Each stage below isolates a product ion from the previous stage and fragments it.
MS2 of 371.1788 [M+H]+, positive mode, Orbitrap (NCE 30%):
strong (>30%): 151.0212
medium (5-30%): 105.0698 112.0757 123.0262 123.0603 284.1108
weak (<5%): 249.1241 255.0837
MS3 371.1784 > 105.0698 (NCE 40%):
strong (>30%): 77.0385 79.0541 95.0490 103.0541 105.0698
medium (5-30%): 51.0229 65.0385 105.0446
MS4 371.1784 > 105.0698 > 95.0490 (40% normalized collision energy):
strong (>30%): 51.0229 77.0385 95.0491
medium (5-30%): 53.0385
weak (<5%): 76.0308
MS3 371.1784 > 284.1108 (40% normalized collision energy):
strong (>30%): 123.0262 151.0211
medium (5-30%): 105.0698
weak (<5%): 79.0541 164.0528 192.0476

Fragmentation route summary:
C21H27N2O2S+ -(C13H18N2O2S)-> C8H9+
C21H27N2O2S+ -(C4H9NO)-> C17H18NOS+
formula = C21H26N2O2S
smiles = O1CCN(C(CNC(=O)c2sccc2C2CC2)c2cccc(C)c2)CC1
